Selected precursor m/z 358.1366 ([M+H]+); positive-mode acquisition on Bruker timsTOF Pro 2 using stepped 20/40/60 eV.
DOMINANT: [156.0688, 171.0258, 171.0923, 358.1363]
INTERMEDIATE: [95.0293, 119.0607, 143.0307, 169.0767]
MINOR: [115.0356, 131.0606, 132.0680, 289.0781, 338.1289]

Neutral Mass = 357.1289
Precursor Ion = C19H18F2N3O2+
Fragments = 171.0258 C8H5F2O2+; 143.0307 C7H5F2O+; 119.0607 C7H7N2+; 95.0293 C6H4F+
Formula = C19H17F2N3O2
Rdbe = 12
Groups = amide, benzene ring, pyrrolidine, imidazole
Smiles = O=C(c1cccc(OC(F)F)c1)N1CCCC1c1nc2ccccc2[nH]1
